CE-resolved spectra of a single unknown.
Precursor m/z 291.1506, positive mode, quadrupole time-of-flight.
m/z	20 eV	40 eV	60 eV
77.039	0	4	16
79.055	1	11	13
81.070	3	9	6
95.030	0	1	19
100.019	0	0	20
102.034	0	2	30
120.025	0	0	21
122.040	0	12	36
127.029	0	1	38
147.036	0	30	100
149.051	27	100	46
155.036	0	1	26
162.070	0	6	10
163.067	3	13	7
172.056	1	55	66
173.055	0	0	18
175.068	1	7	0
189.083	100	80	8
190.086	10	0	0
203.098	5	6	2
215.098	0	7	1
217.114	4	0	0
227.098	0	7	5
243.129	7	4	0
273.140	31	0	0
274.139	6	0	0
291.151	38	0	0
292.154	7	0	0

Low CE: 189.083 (C11H10FN2+) most intense. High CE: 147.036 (C8H4FN2+) most intense.
Ionized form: [M+H]+
What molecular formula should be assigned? C16H19FN2O2
Canonical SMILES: N#Cc1c(F)cccc1N1CCCC1C1COCCC1O
